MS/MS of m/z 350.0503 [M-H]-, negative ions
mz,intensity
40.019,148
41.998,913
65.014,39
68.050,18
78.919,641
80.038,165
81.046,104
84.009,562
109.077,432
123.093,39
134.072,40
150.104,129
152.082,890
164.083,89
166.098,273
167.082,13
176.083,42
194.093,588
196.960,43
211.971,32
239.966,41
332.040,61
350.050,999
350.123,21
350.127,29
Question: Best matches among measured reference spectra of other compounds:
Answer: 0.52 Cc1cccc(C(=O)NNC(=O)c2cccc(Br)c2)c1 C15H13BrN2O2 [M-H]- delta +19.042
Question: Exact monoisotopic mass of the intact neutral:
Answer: 351.0582
Question: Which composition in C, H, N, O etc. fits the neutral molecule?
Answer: C15H18BrN3O2
Question: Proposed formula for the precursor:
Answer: C15H17BrN3O2-
Question: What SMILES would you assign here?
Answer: CCCc1cc(C(=O)NCC(O)c2cccc(Br)c2)n[nH]1
Question: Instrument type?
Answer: Orbitrap ID-X, MSn scans merged into one pseudo-MS2
Question: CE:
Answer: NCE 20/30/40/60 merged
